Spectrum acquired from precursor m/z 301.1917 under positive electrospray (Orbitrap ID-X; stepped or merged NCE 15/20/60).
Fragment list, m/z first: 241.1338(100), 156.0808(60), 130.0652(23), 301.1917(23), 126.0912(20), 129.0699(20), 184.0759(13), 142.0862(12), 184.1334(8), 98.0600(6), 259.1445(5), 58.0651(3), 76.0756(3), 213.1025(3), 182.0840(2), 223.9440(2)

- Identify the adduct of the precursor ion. [M+H]+
- What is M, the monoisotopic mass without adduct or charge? 300.1838
- For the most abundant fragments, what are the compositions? 241.1338 C15H17N2O+; 184.1334 C10H18NO2+; 184.0759 C12H10NO+; 156.0808 C11H10N+; 142.0862 C7H12NO2+; 130.0652 C9H8N+; 129.0699 C10H9+; 126.0912 C7H12NO+
- Which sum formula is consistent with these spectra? C18H24N2O2
- Which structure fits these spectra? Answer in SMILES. CC(C)OCCCN1C(=O)CCC1c1c[nH]c2ccccc12
